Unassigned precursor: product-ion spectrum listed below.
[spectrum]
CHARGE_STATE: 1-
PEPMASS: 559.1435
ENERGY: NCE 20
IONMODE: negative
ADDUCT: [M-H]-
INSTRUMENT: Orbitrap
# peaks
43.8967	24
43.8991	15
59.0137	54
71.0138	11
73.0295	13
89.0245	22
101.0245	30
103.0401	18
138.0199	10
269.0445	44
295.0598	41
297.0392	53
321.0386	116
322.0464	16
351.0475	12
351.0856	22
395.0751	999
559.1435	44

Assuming [M-H]-, subtracting the adduct gives 559.1435 + 1.0073 = 560.1508 Da for the neutral.
Against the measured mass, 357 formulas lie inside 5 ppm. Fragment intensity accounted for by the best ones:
C26H25N8O3PS 0.0 ppm, 92%
C29H22F2N4O6 +0.1 ppm, 93%
C27H25ClN8O2S -0.3 ppm, 93%
C31H28O8S +0.5 ppm, 92%
C27H28O13 -4.0 ppm, 91%
Parsimony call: C27H28O13 (-4.0 ppm, RDBE 14) beats C29H22F2N4O6, which covers the fragments equally but needs more heteroatom kinds.
Subformula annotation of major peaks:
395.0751 C21H15O8-, loss of C6H12O5
321.0386 C18H9O6-, loss of C9H18O7
297.0392 C16H9O6-, loss of C11H18O7
295.0598 C17H11O5-, loss of C10H16O8
269.0445 C15H9O5-, loss of C12H18O8
59.0137 C2H3O2-, loss of C25H24O11; acetate or sugar cross-ring ion
Bond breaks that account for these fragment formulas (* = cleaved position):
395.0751 *C1C(O)C(=O)C(C)OC1c1c(O)cc2oc(-c3ccc(O)cc3)cc(=O)c2c1O
297.0392 *OC(*)c1c(O)cc2oc(-c3ccc(O)cc3)cc(=O)c2c1O
269.0445 *c1c(O)cc2oc(-c3ccc(O)cc3)cc(=O)c2c1O
The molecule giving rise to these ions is CC1OC(c2c(O)cc3oc(-c4ccc(O)cc4)cc(=O)c3c2O)C(OC2OC(C)C(O)C(O)C2O)C(O)C1=O (C27H28O13).
Which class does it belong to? Flavonoids / Flavonoid glycosides
